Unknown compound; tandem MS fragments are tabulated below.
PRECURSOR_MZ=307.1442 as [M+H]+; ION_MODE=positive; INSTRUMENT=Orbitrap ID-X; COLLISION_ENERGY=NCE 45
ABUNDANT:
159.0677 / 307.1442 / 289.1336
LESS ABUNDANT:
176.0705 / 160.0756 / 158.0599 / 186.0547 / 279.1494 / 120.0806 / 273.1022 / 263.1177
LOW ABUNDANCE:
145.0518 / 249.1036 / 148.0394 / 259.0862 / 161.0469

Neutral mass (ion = [M+H]+): 307.1442 - 1.0073 = 306.1369 Da.
5 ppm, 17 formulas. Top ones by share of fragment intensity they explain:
C19H18N2O2 +0.3 ppm, 95%
C11H20ClFN6O -0.6 ppm, 83%
C9H16F2N8O2 +1.6 ppm, 95%
C16H19FN2O3 -3.4 ppm, 94%
Tied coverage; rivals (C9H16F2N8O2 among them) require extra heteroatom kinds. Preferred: C19H18N2O2, +0.3 ppm, RDBE 12.
Annotated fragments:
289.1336 C19H17N2O+, loss of water (H2O)
186.0547 C11H8NO2+, loss of C8H11N
160.0756 C10H10NO+, loss of C9H9NO
159.0677 C10H9NO+, loss of C9H10NO
158.0599 C10H8NO+, loss of C9H11NO
Fragmentation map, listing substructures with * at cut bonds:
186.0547 *C(=O)c1ccnc2ccc(OC)cc12
160.0756 *c1ccnc2ccc(OC)cc12
159.0677 *c1ccnc2ccc(OC)cc12
158.0599 *c1ccnc2ccc(OC)cc12
The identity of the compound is c1(C(=O)Nc2ccccc2CC)ccnc2ccc(OC)cc12, formula C19H18N2O2.
